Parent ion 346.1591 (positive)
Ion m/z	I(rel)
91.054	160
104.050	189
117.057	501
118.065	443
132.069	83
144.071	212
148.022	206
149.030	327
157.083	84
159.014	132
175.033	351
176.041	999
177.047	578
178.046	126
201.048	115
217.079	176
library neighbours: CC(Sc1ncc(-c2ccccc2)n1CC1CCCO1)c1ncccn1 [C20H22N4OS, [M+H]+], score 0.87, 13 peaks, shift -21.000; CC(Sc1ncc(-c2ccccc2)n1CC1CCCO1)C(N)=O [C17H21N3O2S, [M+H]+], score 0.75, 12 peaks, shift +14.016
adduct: [M+H]+
candidate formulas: C18H20F5N (+0.7 ppm), C15H24FN3O3S (-1.2 ppm), C18H23N3O2S (+2.1 ppm), C20H21F2NO2 (-6.4 ppm), C11H24FN3O8 (-8.5 ppm); 59 CHNOPSFCl formulas within 10 ppm
formula: C18H23N3O2S
smiles: CCC(Sc1ncc(-c2ccccc2)n1CC1CCCO1)C(N)=O
name: 2-({1-[(oxolan-2-yl)methyl]-5-phenyl-1H-imidazol-2-yl}sulfanyl)butanamide
instrument: Bruker timsTOF Pro 2
collision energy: 60 eV
ccs: 181.2
